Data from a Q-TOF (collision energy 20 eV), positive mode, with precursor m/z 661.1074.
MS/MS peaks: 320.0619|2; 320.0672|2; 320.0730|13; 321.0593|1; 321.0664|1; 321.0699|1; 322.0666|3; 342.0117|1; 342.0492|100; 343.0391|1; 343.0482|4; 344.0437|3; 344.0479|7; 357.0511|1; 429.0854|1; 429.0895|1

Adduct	[2M+Na]+
Formula	C12H12F3N3O2S
Rdbe	7
